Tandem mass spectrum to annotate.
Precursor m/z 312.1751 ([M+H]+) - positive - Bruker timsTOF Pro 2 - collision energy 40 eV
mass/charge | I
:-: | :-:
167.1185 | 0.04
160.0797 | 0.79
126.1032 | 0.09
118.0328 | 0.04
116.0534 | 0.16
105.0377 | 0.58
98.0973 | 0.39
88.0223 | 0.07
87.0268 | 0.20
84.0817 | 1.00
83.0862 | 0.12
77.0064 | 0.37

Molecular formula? C15H25N3O2S
Substructures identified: tertiary amine
SMILES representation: CC1(C)CN(Cc2noc(C3CCCCC3)n2)CCS1=O
Title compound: 4-[(5-cyclohexyl-1,2,4-oxadiazol-3-yl)methyl]-2,2-dimethyl-1lambda4-thiomorpholin-1-one
